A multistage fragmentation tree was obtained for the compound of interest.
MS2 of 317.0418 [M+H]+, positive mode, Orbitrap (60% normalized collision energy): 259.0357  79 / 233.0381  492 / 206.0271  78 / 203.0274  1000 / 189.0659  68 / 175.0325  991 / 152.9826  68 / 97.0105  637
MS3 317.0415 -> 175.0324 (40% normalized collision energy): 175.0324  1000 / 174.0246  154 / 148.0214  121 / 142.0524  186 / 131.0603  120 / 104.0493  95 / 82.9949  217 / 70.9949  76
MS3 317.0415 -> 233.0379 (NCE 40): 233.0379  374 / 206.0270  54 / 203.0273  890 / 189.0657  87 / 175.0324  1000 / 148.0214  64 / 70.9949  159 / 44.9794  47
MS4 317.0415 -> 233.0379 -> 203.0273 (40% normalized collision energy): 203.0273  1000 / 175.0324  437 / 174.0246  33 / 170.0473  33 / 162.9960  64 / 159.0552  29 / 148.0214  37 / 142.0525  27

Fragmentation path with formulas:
C15H13N2O2S2+ -(C6H6O2S)-> C9H7N2S+
C15H13N2O2S2+ -(C4H4S)-> C11H9N2O2S+ -(CH2O)-> C10H7N2OS+
{"formula": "C15H12N2O2S2", "smiles": "c1c(Nc2nc(Cc3ccsc3)cs2)ccc2c1OCO2"}
